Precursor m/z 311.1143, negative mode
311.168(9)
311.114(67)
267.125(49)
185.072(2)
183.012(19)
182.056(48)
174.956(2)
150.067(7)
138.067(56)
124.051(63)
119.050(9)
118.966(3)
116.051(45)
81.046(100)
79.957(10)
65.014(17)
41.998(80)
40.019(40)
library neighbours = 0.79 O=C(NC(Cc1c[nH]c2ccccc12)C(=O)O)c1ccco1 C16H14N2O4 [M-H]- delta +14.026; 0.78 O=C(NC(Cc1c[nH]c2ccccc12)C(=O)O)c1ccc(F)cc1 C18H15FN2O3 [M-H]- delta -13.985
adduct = [M-H]-
formula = C16H16N4O3
fragments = 267.125 C15H15N4O-; 138.067 C6H8N3O-; 124.051 C5H6N3O-; 81.046 C4H5N2-; 41.998 CNO-
neutral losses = CO2 (carbon dioxide) to 267.125
diagnostic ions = 41.998 = cyanate
smiles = Cc1cc(C(=O)NC(Cc2c[nH]c3ccccc23)C(=O)O)n[nH]1
name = 3-(1H-indol-3-yl)-2-[(5-methyl-1H-pyrazol-3-yl)formamido]propanoic acid
instrument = Orbitrap ID-X, MSn scans merged into one pseudo-MS2
collision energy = stepped or merged NCE 20/30/40/45/60
